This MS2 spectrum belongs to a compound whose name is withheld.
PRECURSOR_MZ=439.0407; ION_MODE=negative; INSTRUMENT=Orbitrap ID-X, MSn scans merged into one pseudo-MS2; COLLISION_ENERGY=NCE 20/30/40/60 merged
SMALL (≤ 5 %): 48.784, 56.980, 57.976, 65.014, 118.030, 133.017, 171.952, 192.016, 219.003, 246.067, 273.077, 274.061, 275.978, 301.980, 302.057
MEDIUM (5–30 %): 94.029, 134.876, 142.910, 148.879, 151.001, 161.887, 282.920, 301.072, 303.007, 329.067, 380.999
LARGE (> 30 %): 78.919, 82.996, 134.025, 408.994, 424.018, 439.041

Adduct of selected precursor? [M-H]-
Determine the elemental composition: C20H17BrN4O3
Report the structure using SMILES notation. O(C)c1ccc(Nc2c(-c3ccccc3O)nc3cnc(Br)cn23)cc1OC
